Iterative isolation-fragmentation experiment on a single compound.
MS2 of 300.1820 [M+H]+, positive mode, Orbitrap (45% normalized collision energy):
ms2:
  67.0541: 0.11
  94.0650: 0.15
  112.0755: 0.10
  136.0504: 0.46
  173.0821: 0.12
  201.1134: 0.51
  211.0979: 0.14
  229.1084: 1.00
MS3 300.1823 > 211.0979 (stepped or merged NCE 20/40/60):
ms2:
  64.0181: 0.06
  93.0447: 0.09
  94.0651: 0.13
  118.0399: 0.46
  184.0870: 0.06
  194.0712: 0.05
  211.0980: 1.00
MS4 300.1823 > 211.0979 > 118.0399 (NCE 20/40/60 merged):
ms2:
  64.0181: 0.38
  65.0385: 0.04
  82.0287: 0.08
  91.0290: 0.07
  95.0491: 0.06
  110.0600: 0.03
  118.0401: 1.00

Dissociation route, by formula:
C16H22N5O+ -(C4H11NO)-> C12H11N4+ -(C6H7N)-> C6H4N3+
1. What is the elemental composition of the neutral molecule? C16H21N5O
2. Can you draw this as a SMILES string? O=C(NCC1CC1)C1CCCN(c2ncnc3[nH]ccc23)C1
